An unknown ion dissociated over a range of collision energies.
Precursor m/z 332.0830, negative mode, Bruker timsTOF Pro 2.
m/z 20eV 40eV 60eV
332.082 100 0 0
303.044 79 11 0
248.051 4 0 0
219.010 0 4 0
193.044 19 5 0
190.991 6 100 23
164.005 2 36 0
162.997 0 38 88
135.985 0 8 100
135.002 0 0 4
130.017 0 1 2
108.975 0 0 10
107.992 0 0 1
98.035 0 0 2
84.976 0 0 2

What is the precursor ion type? [M-H]-. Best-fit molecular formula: C14H15N5O3S. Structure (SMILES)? CCOc1ccc2nc(NC(=O)Cn3ncn(C)c3=O)sc2c1. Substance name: N-(6-ethoxy-1,3-benzothiazol-2-yl)-2-(4-methyl-5-oxo-4,5-dihydro-1H-1,2,4-triazol-1-yl)acetamide.
